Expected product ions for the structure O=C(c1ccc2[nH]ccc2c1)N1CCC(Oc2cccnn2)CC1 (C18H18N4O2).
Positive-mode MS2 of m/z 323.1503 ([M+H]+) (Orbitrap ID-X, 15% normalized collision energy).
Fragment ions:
5 to 30%:
130.065
over 30%:
144.044 [C9H6NO+], 227.118 [C14H15N2O+]
